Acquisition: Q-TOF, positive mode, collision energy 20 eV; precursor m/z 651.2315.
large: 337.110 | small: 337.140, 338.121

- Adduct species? [2M+Na]+
- Which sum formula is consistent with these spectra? C16H18N4OS
- Deduce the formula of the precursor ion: C32H36N8NaO2S2+
